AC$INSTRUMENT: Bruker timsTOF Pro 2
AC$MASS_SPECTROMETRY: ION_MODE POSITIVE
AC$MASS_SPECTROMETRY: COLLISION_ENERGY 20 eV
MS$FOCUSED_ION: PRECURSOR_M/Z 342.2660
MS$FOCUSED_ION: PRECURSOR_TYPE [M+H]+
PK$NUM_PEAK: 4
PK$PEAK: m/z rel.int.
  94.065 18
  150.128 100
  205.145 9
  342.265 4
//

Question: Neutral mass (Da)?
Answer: 341.2579
Question: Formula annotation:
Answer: C20H31N5
Question: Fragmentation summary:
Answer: 205.145 C11H17N4+, 150.128 C10H16N+, 94.065 C6H8N+
Question: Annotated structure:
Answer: CC(C)CCn1cccc1CN1CCCC(c2nnc3n2CCC3)C1
